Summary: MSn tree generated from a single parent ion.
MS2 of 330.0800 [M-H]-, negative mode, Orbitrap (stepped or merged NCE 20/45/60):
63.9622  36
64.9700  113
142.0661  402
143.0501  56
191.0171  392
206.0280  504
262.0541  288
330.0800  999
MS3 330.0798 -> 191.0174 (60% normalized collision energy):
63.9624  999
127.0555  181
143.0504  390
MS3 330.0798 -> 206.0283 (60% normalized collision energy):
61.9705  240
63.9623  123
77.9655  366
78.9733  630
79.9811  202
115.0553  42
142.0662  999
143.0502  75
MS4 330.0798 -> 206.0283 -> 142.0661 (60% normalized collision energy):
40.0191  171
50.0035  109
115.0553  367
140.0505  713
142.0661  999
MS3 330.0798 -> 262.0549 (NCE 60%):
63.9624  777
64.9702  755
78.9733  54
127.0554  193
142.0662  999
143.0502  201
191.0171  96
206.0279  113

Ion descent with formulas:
C17H16NO4S- -(C7H9NO2)-> C10H7O2S-
C17H16NO4S- -(C7H8O2)-> C10H8NO2S-
C17H16NO4S- -(C4H4O)-> C13H12NO3S-
Question: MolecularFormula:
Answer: C17H17NO4S
Question: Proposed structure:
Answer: CC(O)(CNS(=O)(=O)c1cccc2ccccc12)c1ccco1
